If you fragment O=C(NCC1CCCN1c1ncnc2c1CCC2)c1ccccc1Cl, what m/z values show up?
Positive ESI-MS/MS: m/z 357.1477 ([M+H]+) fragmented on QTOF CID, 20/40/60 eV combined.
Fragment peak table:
Major (above 30% of base peak) at m/z 357.148 [C19H22ClN4O+] / 202.134 [C12H16N3+] / 148.088 / 138.996 [C7H4ClO+].
Moderate (5-30%) at m/z 174.103 [C10H12N3+] / 161.095 / 160.088 [C9H10N3+] / 136.088 [C7H10N3+] / 119.061 [C7H7N2+] / 111.000 [C6H4Cl+].
Minor (below 5%) at m/z 121.077 [C7H9N2+] / 120.069 [C7H8N2+] / 107.061.
